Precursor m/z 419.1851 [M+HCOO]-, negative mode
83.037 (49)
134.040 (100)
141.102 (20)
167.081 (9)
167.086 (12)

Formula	C18H23FN6O2
Fragments	167.081 C8H11N2O2-, 141.102 C7H13N2O-, 134.040 C8H5FN-, 83.037 C2H3N4-
Smiles	NC(=O)CC1CCN(C(=O)C(Cc2ccc(F)cc2)n2nnnc2C)CC1
Instrument	Bruker timsTOF Pro 2
Collision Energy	40 eV
Ccs	193.2
